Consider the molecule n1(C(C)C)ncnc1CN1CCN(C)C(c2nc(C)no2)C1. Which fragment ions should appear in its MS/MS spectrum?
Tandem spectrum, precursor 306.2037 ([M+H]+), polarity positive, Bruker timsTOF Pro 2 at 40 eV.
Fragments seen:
82.066(4.0)
83.062(6.1)
97.077(2.6)
98.084(29.5)
111.093(100.0)
154.098(4.2)
195.124(2.0)
CCS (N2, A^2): 170.8
